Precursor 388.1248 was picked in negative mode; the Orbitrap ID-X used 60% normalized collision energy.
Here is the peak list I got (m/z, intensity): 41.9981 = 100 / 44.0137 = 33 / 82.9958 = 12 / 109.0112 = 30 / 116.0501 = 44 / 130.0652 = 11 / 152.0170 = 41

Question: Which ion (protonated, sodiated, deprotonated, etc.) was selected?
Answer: [M-H]-
Question: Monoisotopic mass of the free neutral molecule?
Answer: 389.1322
Question: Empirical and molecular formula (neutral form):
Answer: C18H20FN5O2S
Question: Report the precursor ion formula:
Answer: C18H19FN5O2S-
Question: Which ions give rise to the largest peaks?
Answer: 152.0170 C7H6NOS-; 44.0137 CH2NO-; 41.9981 CNO-
Question: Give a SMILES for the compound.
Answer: Cc1c(NC(=O)NC(CCO)c2cccs2)nnn1Cc1ccccc1F
